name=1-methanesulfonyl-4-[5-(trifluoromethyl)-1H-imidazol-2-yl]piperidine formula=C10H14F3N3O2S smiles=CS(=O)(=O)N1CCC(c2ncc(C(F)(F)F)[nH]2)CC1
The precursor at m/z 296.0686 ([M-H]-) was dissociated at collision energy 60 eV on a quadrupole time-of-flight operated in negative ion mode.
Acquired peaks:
- abundant, >30%: 161.0330 218.0910
- less abundant, 5-30%: 78.9724 87.9993 93.9962 141.0266 174.0408 178.0784 188.0443 198.0848 216.0749
- low abundance, <5%: 148.0246
